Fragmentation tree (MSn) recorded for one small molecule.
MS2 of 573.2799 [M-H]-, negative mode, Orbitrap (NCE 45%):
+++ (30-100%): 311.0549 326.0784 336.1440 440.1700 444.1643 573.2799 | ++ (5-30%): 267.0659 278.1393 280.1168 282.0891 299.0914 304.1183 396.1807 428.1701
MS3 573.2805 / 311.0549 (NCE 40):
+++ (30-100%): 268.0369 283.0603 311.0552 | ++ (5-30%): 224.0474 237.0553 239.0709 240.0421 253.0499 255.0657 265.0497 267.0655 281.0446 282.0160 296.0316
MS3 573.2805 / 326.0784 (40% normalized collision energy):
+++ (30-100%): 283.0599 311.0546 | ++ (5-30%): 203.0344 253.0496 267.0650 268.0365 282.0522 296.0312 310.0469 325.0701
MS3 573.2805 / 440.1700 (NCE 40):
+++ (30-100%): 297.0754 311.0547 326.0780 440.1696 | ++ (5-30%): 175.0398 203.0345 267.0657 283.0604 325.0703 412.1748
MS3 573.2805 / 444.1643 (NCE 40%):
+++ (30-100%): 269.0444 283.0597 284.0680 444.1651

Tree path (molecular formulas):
C30H41N2O9-, minus C12H27N2O3 gives C18H14O6-
C30H41N2O9-, minus C6H15NO2 gives C24H26NO7-
C30H41N2O9-, minus C7H15NO gives C23H26NO8-
Empirical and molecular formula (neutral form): C30H42N2O9. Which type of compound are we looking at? Benzophenones. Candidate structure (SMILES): C(COc1ccc(C(=O)c2c(O)cc(O)c(CC)c2CC(=O)N(CCOC)CCOC)cc1OC)N1CCOCC1.
